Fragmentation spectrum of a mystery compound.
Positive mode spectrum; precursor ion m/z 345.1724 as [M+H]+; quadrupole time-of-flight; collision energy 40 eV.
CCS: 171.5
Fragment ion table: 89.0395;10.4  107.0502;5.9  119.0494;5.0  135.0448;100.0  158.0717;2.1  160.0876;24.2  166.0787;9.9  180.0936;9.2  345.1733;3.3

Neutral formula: C18H21FN4O2
Suggested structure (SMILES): CN(CC1CC(F)CN1c1ccncn1)C(=O)c1cccc(CO)c1
